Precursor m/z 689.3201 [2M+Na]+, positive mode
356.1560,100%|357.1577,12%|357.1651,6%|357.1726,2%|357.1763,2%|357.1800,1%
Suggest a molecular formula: C15H22F3N3O2. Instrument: Bruker timsTOF Pro 2. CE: 20 eV.
